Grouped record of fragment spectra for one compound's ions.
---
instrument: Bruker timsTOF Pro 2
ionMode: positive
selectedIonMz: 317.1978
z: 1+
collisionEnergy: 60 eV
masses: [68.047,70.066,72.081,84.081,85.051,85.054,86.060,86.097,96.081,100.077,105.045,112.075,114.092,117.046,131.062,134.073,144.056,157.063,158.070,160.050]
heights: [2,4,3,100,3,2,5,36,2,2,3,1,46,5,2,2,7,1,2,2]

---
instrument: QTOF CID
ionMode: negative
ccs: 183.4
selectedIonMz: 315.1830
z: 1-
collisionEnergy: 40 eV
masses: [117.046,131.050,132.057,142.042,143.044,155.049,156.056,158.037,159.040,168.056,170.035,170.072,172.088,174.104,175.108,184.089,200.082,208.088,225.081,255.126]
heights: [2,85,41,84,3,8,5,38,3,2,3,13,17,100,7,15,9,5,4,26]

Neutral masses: 316.1905 from 317.1978 as [M+H]+, 316.1903 from 315.1830 as [M-H]-.
1. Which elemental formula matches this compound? C17H24N4O2
2. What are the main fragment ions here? from the [M+H]+ precursor, 144.056 C8H6N3+, 114.092 C6H12NO+, 86.097 C5H12N+, 86.060 C4H8NO+, 84.081 C5H10N+
3. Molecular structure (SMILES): CCCNc1ccc(C#N)cc1NC(=O)C1CN(CC)CCO1
4. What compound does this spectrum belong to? N-[5-cyano-2-(propylamino)phenyl]-4-ethylmorpholine-2-carboxamide
